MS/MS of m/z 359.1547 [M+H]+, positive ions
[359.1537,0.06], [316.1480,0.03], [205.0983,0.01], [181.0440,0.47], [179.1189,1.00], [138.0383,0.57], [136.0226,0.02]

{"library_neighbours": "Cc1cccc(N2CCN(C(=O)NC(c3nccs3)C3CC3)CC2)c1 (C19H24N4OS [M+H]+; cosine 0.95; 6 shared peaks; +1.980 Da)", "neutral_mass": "358.1463", "formula": "C18H22N4O2S", "smiles": "O=C(NC(c1nccs1)C1CC1)N1CCN(c2cccc(O)c2)CC1", "instrument": "Bruker timsTOF Pro 2", "collision_energy": "20 eV", "ccs": "190.7"}
